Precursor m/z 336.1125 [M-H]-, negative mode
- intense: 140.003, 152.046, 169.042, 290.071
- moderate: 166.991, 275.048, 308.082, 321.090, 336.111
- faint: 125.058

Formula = C16H20ClN3O3
Smiles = n1c(C)c(NC(=O)Cc2cccc(Cl)c2OCC)c(OC)n1C
Instrument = Bruker timsTOF Pro 2
Collision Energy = 20 eV
Ccs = 178.8
